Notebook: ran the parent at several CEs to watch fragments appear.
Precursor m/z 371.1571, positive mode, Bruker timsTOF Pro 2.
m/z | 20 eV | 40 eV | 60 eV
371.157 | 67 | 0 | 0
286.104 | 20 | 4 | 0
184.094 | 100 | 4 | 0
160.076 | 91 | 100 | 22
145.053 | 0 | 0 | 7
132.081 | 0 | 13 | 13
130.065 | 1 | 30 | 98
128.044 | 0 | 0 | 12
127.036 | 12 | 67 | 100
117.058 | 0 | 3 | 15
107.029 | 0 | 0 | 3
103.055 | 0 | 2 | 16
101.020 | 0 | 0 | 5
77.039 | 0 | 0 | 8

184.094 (C10H12F2N+) is most intense at low collision energy but is overtaken by 127.036 (C7H5F2+) at high collision energy.
Adduct	[M+H]+
Fragments	184.094 C10H12F2N+, 160.076 C10H10NO+, 132.081 C9H10N+, 130.065 C9H8N+, 128.044 C7H6F2+, 127.036 C7H5F2+, 117.058 C8H7N+
Formula	C21H20F2N2O2
Smiles	COc1cccc2[nH]cc(CC(=O)N(Cc3ccc(F)cc3F)C3CC3)c12
Name	N-cyclopropyl-N-[(2,4-difluorophenyl)methyl]-2-(4-methoxy-1H-indol-3-yl)acetamide
